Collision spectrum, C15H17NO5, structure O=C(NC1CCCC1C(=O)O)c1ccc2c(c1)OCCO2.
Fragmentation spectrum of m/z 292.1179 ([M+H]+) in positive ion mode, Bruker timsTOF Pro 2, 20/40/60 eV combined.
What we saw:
TALL (above 30% of base peak): 163.0401 [C9H7O3+]
MEDIUM (5-30%): 274.1085 [C15H16NO4+] 135.0448 [C8H7O2+] 107.0134 [C6H3O2+]
SHORT (below 5%): 112.0765 [C6H10NO+]
CCS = 165.8
